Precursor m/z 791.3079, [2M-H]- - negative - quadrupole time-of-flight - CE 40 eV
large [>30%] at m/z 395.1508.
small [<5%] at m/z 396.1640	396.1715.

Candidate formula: C24H20N4O2. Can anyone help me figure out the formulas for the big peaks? 395.1508 C24H19N4O2-.
